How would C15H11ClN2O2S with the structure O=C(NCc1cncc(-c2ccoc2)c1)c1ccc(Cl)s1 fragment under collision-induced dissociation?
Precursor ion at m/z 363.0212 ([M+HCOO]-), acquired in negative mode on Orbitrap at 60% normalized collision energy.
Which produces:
strong (>30%): 80.980 116.956
medium (5-30%): 44.998
weak (<5%): 144.045
